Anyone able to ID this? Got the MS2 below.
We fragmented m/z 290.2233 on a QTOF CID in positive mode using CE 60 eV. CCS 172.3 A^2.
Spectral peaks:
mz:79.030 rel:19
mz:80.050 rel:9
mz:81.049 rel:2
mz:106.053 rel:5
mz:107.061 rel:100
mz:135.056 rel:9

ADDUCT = [M+H]+
FORMULA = C17H27N3O
SMILES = CCCC1(CCC)CCCN1C(=O)CCc1cnccn1
